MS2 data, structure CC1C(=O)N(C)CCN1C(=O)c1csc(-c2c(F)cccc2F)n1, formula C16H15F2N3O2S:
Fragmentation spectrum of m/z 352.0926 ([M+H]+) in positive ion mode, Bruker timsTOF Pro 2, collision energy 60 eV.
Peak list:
84.9747[8];
125.0199[6];
140.0325[10];
152.0313[79];
164.0313[13];
168.9928[7];
196.0033[75] = C9H4F2NS+;
223.0144[25] = C10H5F2N2S+;
223.9991[100] = C10H4F2NOS+;
237.0307[2] = C11H7F2N2S+;
242.0090[3];
281.0564[6] = C13H11F2N2OS+
